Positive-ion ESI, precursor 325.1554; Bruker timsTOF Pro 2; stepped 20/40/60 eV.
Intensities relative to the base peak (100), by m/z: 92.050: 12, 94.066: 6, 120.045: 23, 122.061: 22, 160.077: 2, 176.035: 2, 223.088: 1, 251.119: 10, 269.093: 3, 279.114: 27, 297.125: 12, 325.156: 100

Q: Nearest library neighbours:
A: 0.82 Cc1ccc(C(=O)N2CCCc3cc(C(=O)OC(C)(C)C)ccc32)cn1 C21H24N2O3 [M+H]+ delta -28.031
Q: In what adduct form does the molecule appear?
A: [M+H]+
Q: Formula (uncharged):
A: C19H20N2O3
Q: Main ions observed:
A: 297.125 C17H17N2O3+; 279.114 C17H15N2O2+; 269.093 C15H13N2O3+; 251.119 C16H15N2O+; 122.061 C7H8NO+; 120.045 C7H6NO+; 94.066 C6H8N+; 92.050 C6H6N+
Q: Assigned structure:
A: CCOC(=O)c1ccc2c(c1)CCCN2C(=O)c1ccc(C)nc1
Q: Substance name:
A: ethyl 1-(6-methylpyridine-3-carbonyl)-1,2,3,4-tetrahydroquinoline-6-carboxylate
